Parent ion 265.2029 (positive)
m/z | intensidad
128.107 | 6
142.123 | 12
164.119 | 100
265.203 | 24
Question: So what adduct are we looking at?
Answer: [M+H]+
Question: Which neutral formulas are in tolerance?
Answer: C14H24N4O (+2.3 ppm), C12H29N2O2P (-3.9 ppm), C13H28O5 (+7.4 ppm), C7H21FN10 (+8.2 ppm); 6 CHNOPSFCl formulas within 10 ppm
Question: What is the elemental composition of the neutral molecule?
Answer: C14H24N4O
Question: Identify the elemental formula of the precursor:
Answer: C14H25N4O+
Question: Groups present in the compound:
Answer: tertiary amine, morpholine
Question: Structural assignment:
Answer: Cc1cnc(C)c(NCC(C)N2CCOCC2C)n1
Question: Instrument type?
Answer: Bruker timsTOF Pro 2
Question: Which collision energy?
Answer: 20 eV
Question: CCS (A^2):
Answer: 158.3
